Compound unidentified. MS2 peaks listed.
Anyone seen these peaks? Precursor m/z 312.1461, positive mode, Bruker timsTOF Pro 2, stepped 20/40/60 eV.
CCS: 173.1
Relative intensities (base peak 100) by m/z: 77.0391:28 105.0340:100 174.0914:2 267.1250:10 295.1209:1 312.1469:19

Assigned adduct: [M+H]+. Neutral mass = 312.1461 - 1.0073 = 311.1388 Da.
Of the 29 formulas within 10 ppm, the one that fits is C16H17N5O2 (+1.9 ppm, RDBE 11).
With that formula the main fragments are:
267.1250 C15H15N4O+, loss of formamide (or NH3 + CO) (CH3NO)
105.0340 C7H5O+, loss of C9H13N5O; benzoyl
77.0391 C6H5+, loss of C10H13N5O2; phenyl
Q: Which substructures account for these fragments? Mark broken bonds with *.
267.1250 *c1cncc(N2CCN(C(=O)c3ccccc3)CC2)n1
105.0340 *C(=O)c1ccccc1
77.0391 *c1ccccc1
It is 6-(4-benzoylpiperazin-1-yl)pyrazine-2-carboxamide, C16H17N5O2; SMILES string NC(=O)c1cncc(N2CCN(C(=O)c3ccccc3)CC2)n1.
